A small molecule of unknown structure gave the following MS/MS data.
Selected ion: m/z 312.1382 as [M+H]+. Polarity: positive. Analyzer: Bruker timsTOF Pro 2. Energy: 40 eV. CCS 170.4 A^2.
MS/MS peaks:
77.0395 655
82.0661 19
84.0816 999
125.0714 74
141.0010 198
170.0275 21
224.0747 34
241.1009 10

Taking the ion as [M+H]+, the neutral mass is 312.1382 - 1.0073 = 311.1309 Da.
34 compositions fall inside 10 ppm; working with C14H21N3O3S (+1.8 ppm; RDBE 6).
Can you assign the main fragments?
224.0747 C11H14NO2S+, loss of C3H8N2O
141.0010 C6H5O2S+, loss of C8H17N3O
125.0714 C6H9N2O+, loss of C8H13NO2S
84.0816 C5H10N+, loss of C9H12N2O3S; tetrahydropyridinium (piperidine type)
77.0395 C6H5+, loss of C8H17N3O3S; phenyl
The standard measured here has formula C14H21N3O3S and structure CCNC(=O)N1CCCC(NS(=O)(=O)c2ccccc2)C1.
